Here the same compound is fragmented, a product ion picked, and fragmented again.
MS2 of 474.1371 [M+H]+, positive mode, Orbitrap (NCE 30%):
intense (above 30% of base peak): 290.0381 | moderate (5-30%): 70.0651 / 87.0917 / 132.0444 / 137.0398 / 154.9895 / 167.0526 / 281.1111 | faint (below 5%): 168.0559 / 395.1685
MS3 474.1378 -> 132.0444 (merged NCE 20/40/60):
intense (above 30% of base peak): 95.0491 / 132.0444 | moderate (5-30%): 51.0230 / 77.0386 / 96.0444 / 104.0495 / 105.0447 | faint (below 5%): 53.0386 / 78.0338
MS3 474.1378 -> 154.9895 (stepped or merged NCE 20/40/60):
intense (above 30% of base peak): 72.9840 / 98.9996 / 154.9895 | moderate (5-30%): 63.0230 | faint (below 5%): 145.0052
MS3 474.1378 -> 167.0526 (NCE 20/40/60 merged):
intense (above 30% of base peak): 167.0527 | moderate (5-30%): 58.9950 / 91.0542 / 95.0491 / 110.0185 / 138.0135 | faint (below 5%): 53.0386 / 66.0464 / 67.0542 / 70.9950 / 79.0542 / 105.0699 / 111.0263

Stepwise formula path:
C27H22ClFN3O2+ -(C19H16ClFN2O)-> C8H6NO+
{"formula": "C27H21ClFN3O2", "class": "Benzenoids > Benzene and substituted derivatives > Anilides", "name": "Lixivaptan", "smiles": "Cc1ccc(F)cc1C(=O)Nc1ccc(C(=O)N2Cc3cccn3Cc3ccccc32)c(Cl)c1"}
